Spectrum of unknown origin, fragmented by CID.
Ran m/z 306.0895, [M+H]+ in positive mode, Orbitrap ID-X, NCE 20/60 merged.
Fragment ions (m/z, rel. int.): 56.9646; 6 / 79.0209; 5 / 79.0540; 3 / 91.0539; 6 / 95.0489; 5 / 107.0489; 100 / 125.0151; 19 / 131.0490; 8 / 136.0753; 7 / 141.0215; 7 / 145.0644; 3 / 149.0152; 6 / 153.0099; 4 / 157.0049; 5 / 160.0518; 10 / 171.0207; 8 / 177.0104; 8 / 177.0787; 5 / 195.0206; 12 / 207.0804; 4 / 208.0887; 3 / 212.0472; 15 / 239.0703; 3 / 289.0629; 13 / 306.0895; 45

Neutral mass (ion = [M+H]+): 306.0895 - 1.0073 = 305.0822 Da.
Accurate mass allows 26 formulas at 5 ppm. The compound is C16H16ClNO3 (+1.2 ppm, 9 rings plus double bonds).
MS2 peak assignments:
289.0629 C16H14ClO3+, loss of ammonia (H3N)
212.0472 C10H11ClNO2+, loss of C6H6O
195.0206 C10H8ClO2+, loss of C6H9NO
125.0151 C7H6Cl+, loss of C9H11NO3; chlorobenzyl
107.0489 C7H7O+, loss of C9H10ClNO2; hydroxybenzyl
Based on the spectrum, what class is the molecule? Organoheterocyclic compounds > Benzazepines
These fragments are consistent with fenoldopam, C16H16ClNO3 (C1(c2ccc(O)cc2)CNCCc2c1cc(O)c(O)c2Cl).
